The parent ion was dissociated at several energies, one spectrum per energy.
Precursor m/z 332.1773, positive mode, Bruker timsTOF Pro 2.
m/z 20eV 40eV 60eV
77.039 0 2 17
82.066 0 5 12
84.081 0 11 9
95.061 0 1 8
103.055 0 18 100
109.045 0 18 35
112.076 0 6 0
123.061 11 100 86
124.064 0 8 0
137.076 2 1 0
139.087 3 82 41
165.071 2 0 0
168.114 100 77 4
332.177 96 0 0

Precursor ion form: [M+H]+. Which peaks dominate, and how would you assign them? 123.061 C8H8F+; 109.045 C7H6F+; 103.055 C8H7+; 84.081 C5H10N+; 82.066 C5H8N+; 77.039 C6H5+. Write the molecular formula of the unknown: C18H22FN3O2. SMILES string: c1ccc(C(C)CC(=O)N2CCCC(c3nc(C)no3)C2)cc1F. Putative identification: 3-(3-fluorophenyl)-1-[3-(3-methyl-1,2,4-oxadiazol-5-yl)piperidin-1-yl]butan-1-one.
